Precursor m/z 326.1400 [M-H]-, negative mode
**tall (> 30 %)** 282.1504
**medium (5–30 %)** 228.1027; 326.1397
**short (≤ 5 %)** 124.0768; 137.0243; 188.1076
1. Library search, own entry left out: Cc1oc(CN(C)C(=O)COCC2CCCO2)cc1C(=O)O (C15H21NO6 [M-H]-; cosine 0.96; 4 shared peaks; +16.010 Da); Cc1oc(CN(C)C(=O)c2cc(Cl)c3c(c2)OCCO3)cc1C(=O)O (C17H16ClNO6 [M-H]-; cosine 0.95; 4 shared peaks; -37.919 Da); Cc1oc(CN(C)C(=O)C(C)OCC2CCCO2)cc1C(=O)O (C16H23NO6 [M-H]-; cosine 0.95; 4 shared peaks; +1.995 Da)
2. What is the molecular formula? C19H21NO4
3. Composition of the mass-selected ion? C19H20NO4-
4. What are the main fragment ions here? 282.1504 C18H20NO2-; 188.1076 C12H14NO-
5. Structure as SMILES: Cc1ccccc1C1CC1C(=O)N(C)Cc1cc(C(=O)O)c(C)o1
6. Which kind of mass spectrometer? Bruker timsTOF Pro 2
7. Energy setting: 20 eV
8. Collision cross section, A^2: 196.0
